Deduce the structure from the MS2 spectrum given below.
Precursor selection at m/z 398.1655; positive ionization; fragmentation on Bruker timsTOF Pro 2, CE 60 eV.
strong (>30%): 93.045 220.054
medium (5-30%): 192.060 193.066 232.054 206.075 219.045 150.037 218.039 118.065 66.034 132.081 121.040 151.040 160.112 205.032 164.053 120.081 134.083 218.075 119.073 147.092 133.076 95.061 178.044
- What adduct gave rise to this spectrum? [M+H]+
- State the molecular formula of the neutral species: C20H23N5O2S
- Give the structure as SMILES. Cc1cnc(C(=O)Nc2nc(-c3cc(C)n(CC4CCCO4)c3C)cs2)cn1
